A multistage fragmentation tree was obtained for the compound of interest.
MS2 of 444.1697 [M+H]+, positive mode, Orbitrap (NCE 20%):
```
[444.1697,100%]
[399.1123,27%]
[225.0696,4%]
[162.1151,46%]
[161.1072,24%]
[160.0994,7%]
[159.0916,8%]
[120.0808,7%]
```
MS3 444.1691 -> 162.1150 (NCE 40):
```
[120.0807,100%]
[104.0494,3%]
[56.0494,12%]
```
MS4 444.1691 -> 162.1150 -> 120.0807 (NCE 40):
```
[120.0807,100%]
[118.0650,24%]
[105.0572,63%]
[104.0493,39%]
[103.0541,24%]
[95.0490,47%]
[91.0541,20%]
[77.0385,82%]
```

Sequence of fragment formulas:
C21H26N5O4S+ -(C11H12N3O4S)-> C10H14N2+ -(C2H4N)-> C8H10N+
{"formula": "C21H25N5O4S", "smiles": "Cc1oc(-c2[nH]ncc2C(=O)N(C)C)cc1S(=O)(=O)N1CCN(c2ccccc2)CC1", "name": "N,N-DIMETHYL-5-{5-METHYL-4-[(4-PHENYLPIPERAZIN-1-YL)SULFONYL]FURAN-2-YL}-1H-PYRAZOLE-4-CARBOXAMIDE"}
